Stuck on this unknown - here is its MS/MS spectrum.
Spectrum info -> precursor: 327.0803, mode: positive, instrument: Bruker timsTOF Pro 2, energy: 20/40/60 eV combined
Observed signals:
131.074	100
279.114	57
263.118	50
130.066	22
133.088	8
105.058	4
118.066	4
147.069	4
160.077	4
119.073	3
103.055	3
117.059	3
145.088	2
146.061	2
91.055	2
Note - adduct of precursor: [M+H-NH3]+. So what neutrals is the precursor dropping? O2S (sulfur dioxide) to 263.118. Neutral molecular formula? C17H17N3O3S. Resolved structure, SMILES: N#Cc1cccc(OCCN2CCc3cc(S(N)(=O)=O)ccc32)c1.
